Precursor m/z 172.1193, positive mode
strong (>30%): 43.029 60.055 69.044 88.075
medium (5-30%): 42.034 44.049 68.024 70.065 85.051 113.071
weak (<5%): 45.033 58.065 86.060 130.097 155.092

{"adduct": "[M+H]+", "neutral_mass": "171.1120", "candidate_formulas": "C6H13N5O (+0.1 ppm)", "formula": "C6H13N5O", "smiles": "N=C(N=C(N)N)N1CCOCC1", "instrument": "Orbitrap ID-X", "collision_energy": "NCE 60%"}
